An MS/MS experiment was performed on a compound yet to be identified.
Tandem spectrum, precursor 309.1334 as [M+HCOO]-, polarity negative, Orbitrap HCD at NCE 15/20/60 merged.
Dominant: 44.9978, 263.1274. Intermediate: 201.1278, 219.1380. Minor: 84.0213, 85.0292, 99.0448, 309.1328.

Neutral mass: 264.1362
Precursor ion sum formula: C16H21O6-
What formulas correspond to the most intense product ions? 263.1274 C15H19O4-, 219.1380 C14H19O2-, 201.1278 C14H17O-, 44.9978 CHO2-
Characteristic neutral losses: CH2O2 (formic acid from the adduct) to 263.1274
Molecular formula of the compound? C15H20O4
Sum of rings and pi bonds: 6
Chemical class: Terpene lactones
Functional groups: lactone; alcohol
Molecular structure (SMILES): C1(O)CC(CO)=CCCC(C)=CC2OC(=O)C(=C)C12
Record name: (6Z,10E)-4-hydroxy-6-(hydroxymethyl)-10-methyl-3-methylidene-3a,4,5,8,9,11a-hexahydrocyclodeca[b]furan-2-one
